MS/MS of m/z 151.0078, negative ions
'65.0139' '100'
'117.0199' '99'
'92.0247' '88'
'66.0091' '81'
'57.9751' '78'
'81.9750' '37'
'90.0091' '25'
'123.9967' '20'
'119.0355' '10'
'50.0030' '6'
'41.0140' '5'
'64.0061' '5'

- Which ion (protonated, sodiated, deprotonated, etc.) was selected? [M-H]-
- Which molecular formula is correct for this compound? C5H4N4S
- Label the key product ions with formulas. 119.0355 C5H3N4-; 117.0199 C5HN4-
- Index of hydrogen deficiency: 6
- Chemotaxonomic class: Purines and purine derivatives
- Best-matching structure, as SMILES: Sc1ncnc2nc[nH]c12
- Exam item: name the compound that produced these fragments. mercaptopurine
- Instrument: Orbitrap ID-X
- Collision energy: NCE 60
